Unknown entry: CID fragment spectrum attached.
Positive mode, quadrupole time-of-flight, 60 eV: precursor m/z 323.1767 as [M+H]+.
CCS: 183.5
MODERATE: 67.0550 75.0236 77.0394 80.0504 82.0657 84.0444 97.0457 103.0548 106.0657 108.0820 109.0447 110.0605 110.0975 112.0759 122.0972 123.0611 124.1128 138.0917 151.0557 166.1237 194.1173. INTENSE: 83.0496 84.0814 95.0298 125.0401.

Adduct [M+H]+ -> M = 323.1767 - 1.0073 = 322.1694 Da
27 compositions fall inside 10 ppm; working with C17H23FN2O3 (+0.5 ppm; RDBE 7).
Proposed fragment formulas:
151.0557 C9H8FO+, loss of C8H16N2O2
125.0401 C7H6FO+, loss of C10H18N2O2
124.1128 C8H14N+, loss of C9H10FNO3
123.0611 C8H8F+, loss of C9H16N2O3
112.0759 C6H10NO+, loss of C11H14FNO2
95.0298 C6H4F+, loss of C11H20N2O3
84.0814 C5H10N+, loss of C12H14FNO3; tetrahydropyridinium (piperidine type)
83.0496 C5H7O+, loss of C12H17FN2O2
82.0657 C5H8N+, loss of C12H16FNO3
Fragment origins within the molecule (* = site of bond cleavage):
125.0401 *C(*)Oc1ccc(F)cc1
112.0759 *C(=O)N1CCC(*)CC1
95.0298 *c1ccc(F)cc1
84.0814 *C1CCN(*)CC1
Record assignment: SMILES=NCC1CCC(C(=O)N2CCC(Oc3ccc(F)cc3)CC2)O1; formula=C17H23FN2O3
